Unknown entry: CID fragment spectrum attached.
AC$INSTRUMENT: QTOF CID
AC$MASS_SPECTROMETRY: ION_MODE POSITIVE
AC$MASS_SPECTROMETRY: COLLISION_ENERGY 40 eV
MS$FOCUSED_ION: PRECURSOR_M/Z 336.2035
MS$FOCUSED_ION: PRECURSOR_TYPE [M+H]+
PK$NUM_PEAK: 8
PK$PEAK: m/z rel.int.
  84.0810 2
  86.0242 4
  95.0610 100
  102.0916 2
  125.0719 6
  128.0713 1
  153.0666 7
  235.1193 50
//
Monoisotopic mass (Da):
335.1957
Precursor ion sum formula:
C16H26N5O3+
What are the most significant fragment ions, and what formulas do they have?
235.1193 C11H15N4O2+; 153.0666 C7H9N2O2+; 95.0610 C5H7N2+
Which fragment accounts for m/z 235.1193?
C11H15N4O2+
Precursor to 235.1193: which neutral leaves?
C5H11NO
Molecular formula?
C16H25N5O3
Unsaturation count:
7
What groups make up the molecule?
lactam; alcohol; urea; pyrrolidine; imidazole
Best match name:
4-hydroxy-2-methyl-N-{1-[(1-methyl-1H-imidazol-2-yl)methyl]-2-oxopiperidin-3-yl}pyrrolidine-1-carboxamide
Give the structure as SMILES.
CC1CC(O)CN1C(=O)NC1CCCN(Cc2nccn2C)C1=O
